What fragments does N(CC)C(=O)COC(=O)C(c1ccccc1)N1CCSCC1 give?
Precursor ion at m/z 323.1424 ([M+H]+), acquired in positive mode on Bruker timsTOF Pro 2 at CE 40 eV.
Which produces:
**+++ [above 30% of base peak]** 164.054 [C9H10NS+],192.085 [C11H14NS+]
**++ [5-30%]** 86.061 [C4H8NO+],136.022
**+ [below 5%]** 91.055 [C7H7+]
Collision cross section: 174.8
